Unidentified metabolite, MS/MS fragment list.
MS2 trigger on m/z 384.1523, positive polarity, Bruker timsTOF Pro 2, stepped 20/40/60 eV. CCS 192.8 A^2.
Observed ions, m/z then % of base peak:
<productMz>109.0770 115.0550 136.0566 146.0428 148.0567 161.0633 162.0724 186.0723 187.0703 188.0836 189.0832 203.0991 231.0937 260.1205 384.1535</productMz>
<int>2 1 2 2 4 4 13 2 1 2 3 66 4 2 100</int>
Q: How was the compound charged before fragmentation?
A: [M+H]+
Q: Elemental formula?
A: C21H19F2N3O2
Q: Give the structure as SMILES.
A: Cc1nn(-c2ccc(F)cc2)c(C)c1CC(=O)N1CCOc2ccc(F)cc21
